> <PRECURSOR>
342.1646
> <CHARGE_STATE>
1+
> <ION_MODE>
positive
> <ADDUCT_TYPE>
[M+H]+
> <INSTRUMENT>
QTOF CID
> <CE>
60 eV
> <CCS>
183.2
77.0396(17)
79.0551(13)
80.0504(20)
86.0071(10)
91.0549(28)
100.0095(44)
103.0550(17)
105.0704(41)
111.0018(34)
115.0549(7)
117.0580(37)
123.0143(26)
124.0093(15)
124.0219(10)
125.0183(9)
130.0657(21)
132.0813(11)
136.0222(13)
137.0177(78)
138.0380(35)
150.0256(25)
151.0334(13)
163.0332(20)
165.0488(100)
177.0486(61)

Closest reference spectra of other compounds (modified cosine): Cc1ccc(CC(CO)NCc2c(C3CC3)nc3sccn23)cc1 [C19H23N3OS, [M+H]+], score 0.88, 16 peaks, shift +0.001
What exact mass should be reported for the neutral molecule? 341.1562
Proposed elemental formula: C19H23N3OS
Key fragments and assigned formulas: 177.0486 C9H9N2S+, 165.0488 C8H9N2S+, 137.0177 C6H5N2S+
Molecular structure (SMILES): CCOC(CNCc1c(C2CC2)nc2sccn12)c1ccccc1
